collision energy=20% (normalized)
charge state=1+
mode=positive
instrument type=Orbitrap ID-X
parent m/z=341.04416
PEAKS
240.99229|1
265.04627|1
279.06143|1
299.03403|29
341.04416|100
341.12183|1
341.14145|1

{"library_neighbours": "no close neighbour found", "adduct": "[M+H]+", "formula": "C14H16N2O2S3", "smiles": "c1(C)c(C)sc2nc(SCC(C)=O)nc(SCC(C)=O)c12"}
